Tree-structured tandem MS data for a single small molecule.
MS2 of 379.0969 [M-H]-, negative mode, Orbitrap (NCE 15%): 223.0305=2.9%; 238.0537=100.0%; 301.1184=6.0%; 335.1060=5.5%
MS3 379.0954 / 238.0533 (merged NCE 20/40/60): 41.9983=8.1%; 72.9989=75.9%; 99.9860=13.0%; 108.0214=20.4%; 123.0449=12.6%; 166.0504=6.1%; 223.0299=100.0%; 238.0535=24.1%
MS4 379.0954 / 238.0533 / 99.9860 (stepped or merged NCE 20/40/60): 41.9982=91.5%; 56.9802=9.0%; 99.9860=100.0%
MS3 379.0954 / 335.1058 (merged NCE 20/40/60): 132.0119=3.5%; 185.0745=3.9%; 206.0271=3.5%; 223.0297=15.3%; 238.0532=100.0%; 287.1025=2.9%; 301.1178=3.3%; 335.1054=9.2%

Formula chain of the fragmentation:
C17H19N2O6S-, minus C6H7NO3 gives C11H12NO3S-, minus C8H10O2 gives C3H2NOS-
C17H19N2O6S-, minus CO2 gives C16H19N2O4S-
FORMULA	C17H20N2O6S
SMILES	COc1cccc(OC)c1C(=O)NC1C(=O)N2C1SC(C)(C)C2C(=O)O
NAME	methicillin
REPORTED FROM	Tanacetum argenteum
